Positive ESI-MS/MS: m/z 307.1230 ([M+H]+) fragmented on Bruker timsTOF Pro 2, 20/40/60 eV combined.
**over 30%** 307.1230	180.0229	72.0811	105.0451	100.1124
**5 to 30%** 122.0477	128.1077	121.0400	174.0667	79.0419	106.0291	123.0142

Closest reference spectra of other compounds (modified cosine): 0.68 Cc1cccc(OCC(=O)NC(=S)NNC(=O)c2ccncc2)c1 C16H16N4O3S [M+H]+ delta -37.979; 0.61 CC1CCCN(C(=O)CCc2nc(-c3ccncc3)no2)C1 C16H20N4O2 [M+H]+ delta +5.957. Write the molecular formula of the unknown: C14H18N4O2S. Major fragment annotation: 180.0229 C7H6N3OS+, 100.1124 C6H14N+, 72.0811 C4H10N+. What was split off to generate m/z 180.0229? C7H13NO. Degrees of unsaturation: 8. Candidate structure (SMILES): CCN(CC)C(=O)C(C)Sc1nnc(-c2ccncc2)o1.
